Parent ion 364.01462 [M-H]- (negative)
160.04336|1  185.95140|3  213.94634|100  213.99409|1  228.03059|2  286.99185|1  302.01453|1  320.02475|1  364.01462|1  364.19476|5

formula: C17H13Cl2NO4
class: Organooxygen compounds / Carbonyl compounds
groups: lactam; ketone; alcohol; methoxy; benzene ring; aryl chloride
smiles: COc1ccc(C(=O)CC2(O)C(=O)Nc3c(Cl)ccc(Cl)c32)cc1
name: YK-4-279
instrument: Orbitrap ID-X
collision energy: 20% (normalized)
